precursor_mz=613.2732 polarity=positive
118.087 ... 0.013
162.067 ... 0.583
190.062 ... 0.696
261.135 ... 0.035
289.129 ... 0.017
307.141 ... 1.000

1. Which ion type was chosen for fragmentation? [2M+H]+
2. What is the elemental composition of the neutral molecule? C14H18N4O4
3. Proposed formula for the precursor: C28H37N8O8+
4. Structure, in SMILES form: Cc1[nH]c2ccnn2c(=O)c1CC(=O)NC(C(=O)O)C(C)C
5. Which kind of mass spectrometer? Bruker timsTOF Pro 2
6. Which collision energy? 20/40/60 eV combined
7. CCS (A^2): 220.8
